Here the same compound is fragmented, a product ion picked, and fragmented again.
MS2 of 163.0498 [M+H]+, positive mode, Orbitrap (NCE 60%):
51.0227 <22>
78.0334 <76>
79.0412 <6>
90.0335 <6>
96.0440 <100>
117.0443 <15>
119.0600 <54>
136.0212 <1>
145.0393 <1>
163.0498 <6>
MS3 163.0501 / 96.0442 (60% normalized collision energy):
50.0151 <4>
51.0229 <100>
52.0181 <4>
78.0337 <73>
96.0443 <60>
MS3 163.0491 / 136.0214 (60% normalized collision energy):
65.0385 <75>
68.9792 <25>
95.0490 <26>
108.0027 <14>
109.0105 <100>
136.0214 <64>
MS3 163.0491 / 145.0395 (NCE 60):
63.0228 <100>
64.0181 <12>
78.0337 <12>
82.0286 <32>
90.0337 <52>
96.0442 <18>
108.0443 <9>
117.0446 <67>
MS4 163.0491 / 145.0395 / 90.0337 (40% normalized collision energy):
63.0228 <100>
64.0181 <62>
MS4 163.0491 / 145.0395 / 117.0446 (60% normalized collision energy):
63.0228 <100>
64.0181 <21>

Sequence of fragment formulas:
C8H7N2O2+, minus H2O gives C8H5N2O+, minus C2HNO gives C6H4N+
C8H7N2O2+, minus H2O gives C8H5N2O+, minus CO gives C7H5N2+
FORMULA	C8H6N2O2
SMILES	c1ccc(C(=O)O)n2ccnc12
